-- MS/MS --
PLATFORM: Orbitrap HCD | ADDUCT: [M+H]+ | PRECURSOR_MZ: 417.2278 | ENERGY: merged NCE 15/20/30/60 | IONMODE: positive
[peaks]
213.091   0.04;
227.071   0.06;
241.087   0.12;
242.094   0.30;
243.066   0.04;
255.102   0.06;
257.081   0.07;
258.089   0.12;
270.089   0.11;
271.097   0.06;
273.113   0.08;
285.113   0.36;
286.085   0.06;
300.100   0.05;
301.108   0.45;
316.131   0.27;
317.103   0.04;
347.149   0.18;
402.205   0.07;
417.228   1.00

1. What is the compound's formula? C24H32O6
2. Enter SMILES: c12c(cc(OC)c(OC)c1OC)CC(C)C(C)Cc1cc(OC)c(OC)c(OC)c1-2
3. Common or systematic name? schisandrin A
4. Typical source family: Schisandraceae
